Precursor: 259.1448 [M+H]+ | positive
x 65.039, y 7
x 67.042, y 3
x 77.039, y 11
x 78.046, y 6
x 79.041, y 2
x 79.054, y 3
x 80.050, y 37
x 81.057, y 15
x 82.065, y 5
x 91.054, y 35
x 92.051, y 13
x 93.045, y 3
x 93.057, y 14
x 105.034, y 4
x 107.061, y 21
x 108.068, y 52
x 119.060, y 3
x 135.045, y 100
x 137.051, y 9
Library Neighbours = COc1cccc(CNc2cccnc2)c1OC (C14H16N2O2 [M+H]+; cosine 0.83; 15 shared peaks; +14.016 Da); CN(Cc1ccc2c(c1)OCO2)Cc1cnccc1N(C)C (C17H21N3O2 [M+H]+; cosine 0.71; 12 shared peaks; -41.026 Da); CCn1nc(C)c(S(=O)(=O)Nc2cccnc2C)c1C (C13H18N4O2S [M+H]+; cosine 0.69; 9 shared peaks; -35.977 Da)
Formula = C15H18N2O2
Diagnostic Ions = 91.054 = benzyl/tropylium; 77.039 = phenyl
Groups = methoxy; benzene ring; pyridine
Smiles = c1ccc(OC)c(OC)c1CNc1cccnc1C
Name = N-[(2,3-dimethoxyphenyl)methyl]-2-methylpyridin-3-amine
Instrument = Bruker timsTOF Pro 2
Collision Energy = 60 eV
Ccs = 160.9
